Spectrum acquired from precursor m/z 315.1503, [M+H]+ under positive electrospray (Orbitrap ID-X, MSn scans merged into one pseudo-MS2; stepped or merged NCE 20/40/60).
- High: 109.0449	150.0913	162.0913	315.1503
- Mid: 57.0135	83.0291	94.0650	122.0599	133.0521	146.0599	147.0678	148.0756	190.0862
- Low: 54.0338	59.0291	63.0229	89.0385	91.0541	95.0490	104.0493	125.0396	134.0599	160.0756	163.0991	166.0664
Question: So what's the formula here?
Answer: C18H19FN2O2
Question: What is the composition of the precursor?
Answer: C18H20FN2O2+
Question: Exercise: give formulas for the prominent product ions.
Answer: 162.0913 C10H12NO+, 150.0913 C9H12NO+, 109.0449 C7H6F+
Question: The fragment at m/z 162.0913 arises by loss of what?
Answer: C8H8FNO
Question: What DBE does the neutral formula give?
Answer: 10
Question: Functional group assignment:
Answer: amide; benzene ring; pyridine; aryl fluoride
Question: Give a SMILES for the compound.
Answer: O=C(COc1ccnc2c1CCCC2)NCc1ccccc1F
